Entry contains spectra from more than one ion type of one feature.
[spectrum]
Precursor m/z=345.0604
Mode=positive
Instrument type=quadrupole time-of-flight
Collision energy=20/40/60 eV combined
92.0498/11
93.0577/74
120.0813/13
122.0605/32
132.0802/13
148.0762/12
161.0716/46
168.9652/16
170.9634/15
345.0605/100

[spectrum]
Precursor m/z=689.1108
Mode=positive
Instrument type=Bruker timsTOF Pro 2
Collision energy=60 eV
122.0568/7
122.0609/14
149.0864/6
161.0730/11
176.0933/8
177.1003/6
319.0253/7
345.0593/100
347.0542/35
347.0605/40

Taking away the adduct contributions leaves 344.0531 from 345.0604 as [M+H]+; 344.0518 from 689.1108 as [2M+H]+.
formula	C17H17BrN2O
fragments	from the [M+H]+ precursor, 168.9652 C7H6Br+, 161.0716 C9H9N2O+, 122.0605 C7H8NO+, 93.0577 C6H7N+, 92.0498 C6H6N+
smiles	c1ccc(Br)cc1CN(C(=O)c1ccc(C)nc1)C1CC1
